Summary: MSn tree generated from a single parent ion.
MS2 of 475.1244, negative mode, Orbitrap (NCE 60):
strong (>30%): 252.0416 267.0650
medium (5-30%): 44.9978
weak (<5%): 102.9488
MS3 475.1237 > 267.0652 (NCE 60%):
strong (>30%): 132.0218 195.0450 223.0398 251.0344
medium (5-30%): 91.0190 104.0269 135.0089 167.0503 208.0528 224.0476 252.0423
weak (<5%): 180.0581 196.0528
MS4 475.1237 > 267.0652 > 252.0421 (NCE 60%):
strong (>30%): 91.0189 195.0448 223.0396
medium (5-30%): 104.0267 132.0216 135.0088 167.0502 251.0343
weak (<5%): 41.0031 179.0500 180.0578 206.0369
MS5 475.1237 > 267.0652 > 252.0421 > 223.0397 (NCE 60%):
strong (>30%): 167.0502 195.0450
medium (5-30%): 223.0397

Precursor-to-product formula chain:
C23H23O11- -(C7H12O7)-> C16H11O4- -(CH3)-> C15H8O4- -(CHO)-> C14H7O3-
{"adduct": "[M+HCOO]-", "formula": "C22H22O9", "class": "Isoflavonoid O-glycosides", "smiles": "COc1ccc(-c2coc3cc(OC4OC(CO)C(O)C(O)C4O)ccc3c2=O)cc1", "name": "Ononin", "main_family": "Fabaceae"}
